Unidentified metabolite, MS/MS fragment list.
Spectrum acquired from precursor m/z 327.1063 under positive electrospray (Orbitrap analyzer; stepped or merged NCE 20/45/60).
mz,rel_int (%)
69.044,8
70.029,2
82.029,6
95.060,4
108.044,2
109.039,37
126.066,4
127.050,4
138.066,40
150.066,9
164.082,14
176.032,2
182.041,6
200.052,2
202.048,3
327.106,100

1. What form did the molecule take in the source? [M+H]+
2. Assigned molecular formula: C14H13F3N4O2
3. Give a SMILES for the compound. COc1ccnc(N2CC(Oc3ccnc(C(F)(F)F)c3)C2)n1
